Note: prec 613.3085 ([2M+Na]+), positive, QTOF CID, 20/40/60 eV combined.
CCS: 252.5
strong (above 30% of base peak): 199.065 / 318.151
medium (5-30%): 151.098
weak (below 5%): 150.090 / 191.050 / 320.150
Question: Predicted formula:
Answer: C16H25NO2S
Question: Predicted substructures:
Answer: amide; benzene ring
Question: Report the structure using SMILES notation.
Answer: Cc1ccc(C)c(CS(=O)C(C)C(=O)NC(C)(C)C)c1
